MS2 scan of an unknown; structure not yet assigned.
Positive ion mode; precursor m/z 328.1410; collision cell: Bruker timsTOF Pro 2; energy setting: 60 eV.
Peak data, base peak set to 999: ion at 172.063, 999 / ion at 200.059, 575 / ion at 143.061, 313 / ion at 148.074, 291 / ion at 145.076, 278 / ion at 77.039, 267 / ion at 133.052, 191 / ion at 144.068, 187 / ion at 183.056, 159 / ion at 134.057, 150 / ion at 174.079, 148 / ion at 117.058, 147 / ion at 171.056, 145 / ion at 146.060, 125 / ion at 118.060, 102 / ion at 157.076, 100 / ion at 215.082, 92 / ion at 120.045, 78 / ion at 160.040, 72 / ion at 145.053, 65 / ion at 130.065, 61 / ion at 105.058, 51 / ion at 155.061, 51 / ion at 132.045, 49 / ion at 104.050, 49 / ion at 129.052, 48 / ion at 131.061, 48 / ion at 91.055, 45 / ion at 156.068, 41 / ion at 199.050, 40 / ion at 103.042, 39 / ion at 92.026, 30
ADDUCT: [M+H]+
PRECURSOR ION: C16H18N5O3+
FORMULA: C16H17N5O3
RDBE: 11
SMILES: COc1ccccc1-n1ncc(C(=O)NC(C)c2ncon2)c1C
